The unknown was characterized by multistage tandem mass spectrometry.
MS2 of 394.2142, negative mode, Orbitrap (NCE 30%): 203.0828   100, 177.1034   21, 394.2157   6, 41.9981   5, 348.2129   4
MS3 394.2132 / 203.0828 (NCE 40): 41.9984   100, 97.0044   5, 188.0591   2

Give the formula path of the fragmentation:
C23H28N3O3-, minus C12H17NO gives C11H11N2O2-
ADDUCT	[M-H]-
FORMULA	C23H29N3O3
SMILES	CC(NC(=O)C(c1ccccc1)N1CCC(O)CC1)C(=O)NCc1ccccc1
